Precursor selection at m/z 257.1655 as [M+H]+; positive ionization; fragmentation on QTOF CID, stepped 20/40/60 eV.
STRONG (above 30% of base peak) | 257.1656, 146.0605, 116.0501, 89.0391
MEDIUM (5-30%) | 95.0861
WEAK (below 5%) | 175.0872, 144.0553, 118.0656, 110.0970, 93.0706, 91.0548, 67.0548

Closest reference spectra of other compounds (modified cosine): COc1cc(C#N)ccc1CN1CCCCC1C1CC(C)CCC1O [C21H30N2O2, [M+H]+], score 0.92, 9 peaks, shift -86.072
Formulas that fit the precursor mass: C13H21FN2O2 (-1.9 ppm), C16H20N2O (+2.6 ppm), C15H25ClO (-4.6 ppm), C10H22F2N2O3 (-6.3 ppm), C11H20F4N2 (+7.7 ppm); 10 CHNOPSFCl formulas within 10 ppm
Q: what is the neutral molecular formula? C16H20N2O
What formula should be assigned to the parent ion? C16H21N2O+
Write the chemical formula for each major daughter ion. 146.0605 C9H8NO+; 118.0656 C8H8N+; 116.0501 C8H6N+; 95.0861 C7H11+; 89.0391 C7H5+
Hallmark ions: 91.0548 = benzyl/tropylium
What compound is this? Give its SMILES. COc1cc(C#N)ccc1CN1CCCC1C1CC1
